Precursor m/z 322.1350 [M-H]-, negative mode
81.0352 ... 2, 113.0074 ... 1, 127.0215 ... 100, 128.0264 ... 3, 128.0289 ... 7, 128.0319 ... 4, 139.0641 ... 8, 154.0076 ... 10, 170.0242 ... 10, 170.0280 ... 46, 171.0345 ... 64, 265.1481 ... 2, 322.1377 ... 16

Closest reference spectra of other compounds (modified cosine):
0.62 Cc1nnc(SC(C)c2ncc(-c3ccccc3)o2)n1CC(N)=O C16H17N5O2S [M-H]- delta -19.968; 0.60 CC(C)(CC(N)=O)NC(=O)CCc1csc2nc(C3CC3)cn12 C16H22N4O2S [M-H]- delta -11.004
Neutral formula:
C14H21N5O2S
Main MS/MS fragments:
171.0345 C5H7N4OS-; 154.0076 C5H4N3OS-; 139.0641 C5H7N4O-
In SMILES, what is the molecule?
Cc1nnc(SC(C)c2ncc(C(C)(C)C)o2)n1CC(N)=O
Instrument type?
Bruker timsTOF Pro 2
Energy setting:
stepped 20/40/60 eV
CCS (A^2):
174.8
